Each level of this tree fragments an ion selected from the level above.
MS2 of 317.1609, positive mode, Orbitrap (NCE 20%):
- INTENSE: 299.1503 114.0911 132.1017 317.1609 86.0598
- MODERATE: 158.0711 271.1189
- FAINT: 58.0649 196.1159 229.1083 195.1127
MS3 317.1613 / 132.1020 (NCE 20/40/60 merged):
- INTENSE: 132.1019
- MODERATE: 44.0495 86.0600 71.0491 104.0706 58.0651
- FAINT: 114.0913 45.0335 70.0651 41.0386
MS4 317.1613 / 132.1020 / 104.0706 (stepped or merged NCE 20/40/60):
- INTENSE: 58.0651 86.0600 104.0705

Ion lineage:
C16H21N4O3+, minus C10H7N3O gives C6H14NO2+, minus C2H4 gives C4H10NO2+
ADDUCT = [M+H]+
FORMULA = C16H20N4O3
SMILES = O=C(Cc1cnn(-c2ccccc2)n1)N1CCOCC1CCO
